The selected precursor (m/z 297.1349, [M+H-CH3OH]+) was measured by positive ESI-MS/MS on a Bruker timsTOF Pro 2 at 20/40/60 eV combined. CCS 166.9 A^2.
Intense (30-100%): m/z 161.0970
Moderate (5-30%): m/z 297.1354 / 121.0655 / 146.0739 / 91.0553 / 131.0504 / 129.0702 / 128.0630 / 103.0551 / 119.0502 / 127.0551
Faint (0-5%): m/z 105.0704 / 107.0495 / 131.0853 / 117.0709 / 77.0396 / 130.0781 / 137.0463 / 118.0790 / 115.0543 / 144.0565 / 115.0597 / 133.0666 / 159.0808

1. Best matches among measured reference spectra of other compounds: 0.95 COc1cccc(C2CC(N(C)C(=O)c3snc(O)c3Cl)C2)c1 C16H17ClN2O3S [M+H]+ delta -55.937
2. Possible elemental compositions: C17H20N4O3 (+0.9 ppm), C10H20N10OS (-1.2 ppm), C12H29ClN4S2 (+4.9 ppm), C16H24O7 (+5.0 ppm); 45 CHNOPSFCl formulas within 10 ppm
3. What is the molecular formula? C17H20N4O3
4. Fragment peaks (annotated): 161.0970 C11H13O+; 131.0504 C9H7O+; 129.0702 C10H9+; 121.0655 C8H9O+; 91.0553 C7H7+
5. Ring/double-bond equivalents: 10
6. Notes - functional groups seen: methoxy; urea; benzene ring; pyrimidine
7. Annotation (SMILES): c1(OC)ccc(C(NC(=O)Nc2cncnc2OC)C2CC2)cc1
